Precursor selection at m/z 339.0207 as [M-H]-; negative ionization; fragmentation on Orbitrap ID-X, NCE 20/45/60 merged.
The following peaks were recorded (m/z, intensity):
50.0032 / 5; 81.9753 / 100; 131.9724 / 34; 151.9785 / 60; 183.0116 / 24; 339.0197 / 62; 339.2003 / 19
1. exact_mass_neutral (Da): 340.0285
2. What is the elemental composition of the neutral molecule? C14H13ClN2O4S
3. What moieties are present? carboxylic acid, sulfonamide, benzene ring, pyridine, aryl chloride
4. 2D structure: O=C(O)CC(NS(=O)(=O)c1cccnc1)c1cccc(Cl)c1
